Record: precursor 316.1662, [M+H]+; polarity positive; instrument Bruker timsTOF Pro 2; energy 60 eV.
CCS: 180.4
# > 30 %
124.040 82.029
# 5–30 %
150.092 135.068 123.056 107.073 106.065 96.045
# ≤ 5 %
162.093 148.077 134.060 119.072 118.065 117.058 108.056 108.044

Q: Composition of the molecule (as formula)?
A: C17H21N3O3
Q: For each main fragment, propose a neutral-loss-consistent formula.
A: 135.068 C8H9NO+, 124.040 C6H6NO2+, 123.056 C6H7N2O+, 96.045 C5H6NO+, 82.029 C4H4NO+
Q: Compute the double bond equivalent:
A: 9
Q: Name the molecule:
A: 1-(2,5-dimethyl-1,3-oxazole-4-carbonyl)-4-(3-methoxyphenyl)piperazine
Q: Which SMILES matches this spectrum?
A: COc1cccc(N2CCN(C(=O)c3nc(C)oc3C)CC2)c1
